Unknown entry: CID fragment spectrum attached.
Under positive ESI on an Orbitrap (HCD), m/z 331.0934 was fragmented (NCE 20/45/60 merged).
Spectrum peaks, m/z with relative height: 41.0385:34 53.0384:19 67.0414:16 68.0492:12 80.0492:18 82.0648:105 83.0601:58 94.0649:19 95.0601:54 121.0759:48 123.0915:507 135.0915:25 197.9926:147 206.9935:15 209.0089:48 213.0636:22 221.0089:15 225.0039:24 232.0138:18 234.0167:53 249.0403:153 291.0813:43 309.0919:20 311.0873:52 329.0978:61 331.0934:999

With [M+H]+ as the ion type, we get M = 331.0934 - 1.0073 = 330.0861.
Of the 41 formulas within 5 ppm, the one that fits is C14H14ClF3N4 (+0.7 ppm, RDBE 8).
So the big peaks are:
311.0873 C14H14ClF2N4+, loss of hydrogen fluoride (FH)
249.0403 C10H9ClF3N2+, loss of C4H6N2
234.0167 C9H6ClF3N2+, loss of C5H9N2
197.9926 C9H3ClF2N+, loss of C5H12FN3
123.0915 C7H11N2+, loss of C7H4ClF3N2
95.0601 C5H7N2+, loss of C9H8ClF3N2
83.0601 C4H7N2+, loss of C10H8ClF3N2
Formula C14H14ClF3N4 - structure Cc1nccn1CC1CN(c2ncc(C(F)(F)F)cc2Cl)C1.
